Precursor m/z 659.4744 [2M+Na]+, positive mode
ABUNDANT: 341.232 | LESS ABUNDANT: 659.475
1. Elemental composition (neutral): C18H30N4O
2. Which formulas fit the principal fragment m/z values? 341.232 C18H30N4NaO+
3. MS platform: Bruker timsTOF Pro 2
4. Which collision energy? 20 eV
5. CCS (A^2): 264.2
